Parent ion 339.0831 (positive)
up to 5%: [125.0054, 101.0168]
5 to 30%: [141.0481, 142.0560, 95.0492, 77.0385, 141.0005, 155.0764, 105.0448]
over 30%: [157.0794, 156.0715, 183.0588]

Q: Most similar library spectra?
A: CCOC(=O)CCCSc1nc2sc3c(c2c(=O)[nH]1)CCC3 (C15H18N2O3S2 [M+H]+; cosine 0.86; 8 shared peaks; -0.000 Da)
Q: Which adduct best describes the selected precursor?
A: [M+H]+
Q: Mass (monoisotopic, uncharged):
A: 338.0759
Q: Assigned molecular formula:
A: C15H18N2O3S2
Q: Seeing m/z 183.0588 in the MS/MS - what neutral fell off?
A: C7H8O2S
Q: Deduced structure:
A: CC(C)(C)c1csc(NC(=O)CS(=O)(=O)c2ccccc2)n1
Q: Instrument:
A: Orbitrap ID-X
Q: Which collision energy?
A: NCE 60
